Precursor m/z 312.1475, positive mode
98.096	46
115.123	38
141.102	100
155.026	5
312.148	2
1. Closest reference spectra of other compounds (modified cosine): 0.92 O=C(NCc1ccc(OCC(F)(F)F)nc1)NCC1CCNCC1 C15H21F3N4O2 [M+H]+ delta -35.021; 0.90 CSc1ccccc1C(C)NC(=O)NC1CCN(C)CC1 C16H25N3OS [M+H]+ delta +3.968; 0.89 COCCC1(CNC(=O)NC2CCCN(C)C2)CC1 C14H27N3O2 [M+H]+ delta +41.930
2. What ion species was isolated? [M+H]+
3. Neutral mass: 311.1401
4. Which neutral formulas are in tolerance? C12H25NO6S (-0.1 ppm), C15H22ClN3O2 (+0.5 ppm), C10H19F2N5O4 (-0.9 ppm), C8H22ClN9S (-1.7 ppm), C13H21N5O2S (-4.4 ppm); 13 CHNOPSFCl formulas within 5 ppm
5. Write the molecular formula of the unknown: C15H22ClN3O2
6. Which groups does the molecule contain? methoxy, tertiary amine, urea, benzene ring, pyrrolidine, aryl chloride
7. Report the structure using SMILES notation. COc1cc(Cl)ccc1CNC(=O)NCC1CCCN1C
8. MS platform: Orbitrap ID-X
9. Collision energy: 30% (normalized)
